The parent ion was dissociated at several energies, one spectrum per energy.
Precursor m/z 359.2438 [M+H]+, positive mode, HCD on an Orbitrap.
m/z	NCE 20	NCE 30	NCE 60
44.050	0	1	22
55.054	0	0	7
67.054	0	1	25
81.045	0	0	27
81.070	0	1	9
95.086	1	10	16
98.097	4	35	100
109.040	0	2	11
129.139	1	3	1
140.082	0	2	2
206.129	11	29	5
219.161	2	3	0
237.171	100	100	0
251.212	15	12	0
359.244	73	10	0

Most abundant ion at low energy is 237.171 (C12H21N4O+); at high energy it is 98.097 (C6H12N+).
Which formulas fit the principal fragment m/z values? 251.212 C15H27N2O+, 237.171 C12H21N4O+, 206.129 C11H16N3O+, 109.040 C5H5N2O+, 98.097 C6H12N+, 95.086 C7H11+, 81.045 C4H5N2+, 67.054 C5H7+. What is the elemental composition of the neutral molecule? C20H30N4O2. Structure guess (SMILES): CN(C(=O)C1CC2(CCC2)C1)C1CCCN(C(=O)Cc2ccn[nH]2)CC1.
